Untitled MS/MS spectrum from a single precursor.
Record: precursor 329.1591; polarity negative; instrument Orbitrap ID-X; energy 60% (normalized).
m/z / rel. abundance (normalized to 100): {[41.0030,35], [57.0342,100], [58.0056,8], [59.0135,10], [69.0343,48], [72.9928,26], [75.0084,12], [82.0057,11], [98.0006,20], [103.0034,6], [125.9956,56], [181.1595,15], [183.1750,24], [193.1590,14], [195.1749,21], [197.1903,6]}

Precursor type [M-H]-; M(neutral) = 329.1591 + 1.0073 = 330.1664 Da.
22 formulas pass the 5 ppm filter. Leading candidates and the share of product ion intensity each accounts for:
C17H27FO3S -0.4 ppm, 85%
C10H27N4O6P -1.3 ppm, 84%
C12H22N6O5 +3.7 ppm, 84%
C16H26O7 -4.5 ppm, 100%
m/z 125.9956 fits C5H2O4- from C16H26O7 but has no sub-formula in C17H27FO3S.
Best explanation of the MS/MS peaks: C16H26O7 (-4.5 ppm, RDBE 4).
Given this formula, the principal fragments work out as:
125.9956 C5H2O4-, loss of C11H23O3
72.9928 C2HO3-, loss of C14H24O4
69.0343 C4H5O-, loss of C12H20O6
57.0342 C3H5O-, loss of C13H20O6
41.0030 C2HO-, loss of C14H24O6
Note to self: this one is CCCCCCCCCCC1C(=O)OC(C(=O)O)C1(O)C(=O)O, C16H26O7.
What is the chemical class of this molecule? Tricarboxylic acids and derivatives
